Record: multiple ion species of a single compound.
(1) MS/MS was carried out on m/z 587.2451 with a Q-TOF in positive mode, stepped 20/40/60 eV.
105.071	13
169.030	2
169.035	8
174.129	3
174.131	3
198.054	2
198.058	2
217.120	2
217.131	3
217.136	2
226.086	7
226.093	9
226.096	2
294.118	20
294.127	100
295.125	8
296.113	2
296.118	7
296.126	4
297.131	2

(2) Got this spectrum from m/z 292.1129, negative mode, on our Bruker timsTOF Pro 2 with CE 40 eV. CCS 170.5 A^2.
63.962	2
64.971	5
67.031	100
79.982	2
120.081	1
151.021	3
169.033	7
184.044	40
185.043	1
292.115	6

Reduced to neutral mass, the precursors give 293.1189 from 587.2451 as [2M+H]+; 293.1202 from 292.1129 as [M-H]-.
1. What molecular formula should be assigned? C14H19N3O2S
2. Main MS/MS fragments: from the [2M+H]+ precursor, 294.127 C14H20N3O2S+, 105.071 C8H9+
3. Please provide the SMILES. Cc1ccc(C)c(S(=O)(=O)NCCCn2ccnc2)c1
4. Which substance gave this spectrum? N-[3-(1H-imidazol-1-yl)propyl]-2,5-dimethylbenzene-1-sulfonamide
